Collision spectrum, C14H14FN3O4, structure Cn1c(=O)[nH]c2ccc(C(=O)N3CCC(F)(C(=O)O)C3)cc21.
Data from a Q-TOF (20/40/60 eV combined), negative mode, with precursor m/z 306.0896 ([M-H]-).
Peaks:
132.0327 7 C7H4N2O-
146.0485 13 C8H6N2O-
147.0567 28 C8H7N2O-
190.0620 40 C9H8N3O2-
202.0622 23 C10H8N3O2-
242.0935 100 C13H12N3O2-
262.0999 42 C13H13FN3O2-
286.0843 26 C14H12N3O4-
306.0906 61 C14H13FN3O4-
